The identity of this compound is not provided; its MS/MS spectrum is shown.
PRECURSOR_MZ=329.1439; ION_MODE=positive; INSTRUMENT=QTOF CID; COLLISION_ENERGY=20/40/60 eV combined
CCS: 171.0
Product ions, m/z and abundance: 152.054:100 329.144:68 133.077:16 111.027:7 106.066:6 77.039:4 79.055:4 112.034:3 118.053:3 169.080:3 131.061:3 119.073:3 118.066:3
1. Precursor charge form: [M+H]+
2. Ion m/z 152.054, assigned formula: C8H10NS+
3. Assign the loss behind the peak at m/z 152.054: C9H11N3O
4. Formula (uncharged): C17H20N4OS
5. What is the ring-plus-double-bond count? 10
6. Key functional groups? amide, thiazole, pyrimidine
7. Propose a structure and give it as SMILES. O=C(NCc1nc2c(s1)CCCC2)C1CCc2ncncc2C1
